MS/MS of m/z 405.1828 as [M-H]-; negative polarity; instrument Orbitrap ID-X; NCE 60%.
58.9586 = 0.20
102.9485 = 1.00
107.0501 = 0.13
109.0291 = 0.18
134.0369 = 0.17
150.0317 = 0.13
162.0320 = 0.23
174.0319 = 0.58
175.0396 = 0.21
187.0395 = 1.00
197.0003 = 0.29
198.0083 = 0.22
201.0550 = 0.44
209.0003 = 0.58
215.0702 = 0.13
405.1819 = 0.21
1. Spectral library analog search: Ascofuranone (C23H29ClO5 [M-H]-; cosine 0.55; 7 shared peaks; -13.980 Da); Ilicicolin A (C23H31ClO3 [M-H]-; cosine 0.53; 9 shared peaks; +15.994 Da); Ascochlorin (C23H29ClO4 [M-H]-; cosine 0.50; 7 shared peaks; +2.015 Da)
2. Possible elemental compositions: C17H32ClN4O3P (+0.1 ppm), C16H28ClFN6O3 (+1.3 ppm), C23H31ClO4 (-2.5 ppm), C14H24F6N6O (-3.7 ppm), C14H32F2N4O3S2 (+4.2 ppm); 54 CHNOPSFCl formulas within 5 ppm
3. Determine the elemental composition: C23H31ClO4
4. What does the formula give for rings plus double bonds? 8
5. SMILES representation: CC(=CCc1c(O)c(Cl)c(C)c(C=O)c1O)CCC1(C)C(C)CCC(=O)C1C
6. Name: Ilicicolin C
7. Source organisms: Neonectria ditissima, Neonectria coccinea, Nectria selenosporii
